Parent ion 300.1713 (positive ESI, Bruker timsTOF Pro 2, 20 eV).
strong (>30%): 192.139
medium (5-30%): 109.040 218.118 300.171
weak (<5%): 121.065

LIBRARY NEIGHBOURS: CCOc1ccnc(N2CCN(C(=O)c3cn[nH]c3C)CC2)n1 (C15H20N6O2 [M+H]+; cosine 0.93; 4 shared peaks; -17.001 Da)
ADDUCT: [M+H]+
FORMULA: C17H21N3O2
FRAGMENTS: 218.118 C13H16NO2+, 192.139 C12H18NO+, 109.040 C5H5N2O+
SMILES: COc1ccccc1CC1CCCN1C(=O)c1cn[nH]c1C
